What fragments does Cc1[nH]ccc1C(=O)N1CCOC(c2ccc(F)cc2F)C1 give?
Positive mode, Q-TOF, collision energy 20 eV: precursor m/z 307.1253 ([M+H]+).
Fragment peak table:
{"peak_list": [[108.0453, 100], [307.1264, 54], [220.0942, 14], [200.0891, 7], [289.1157, 5], [226.0687, 3]]}
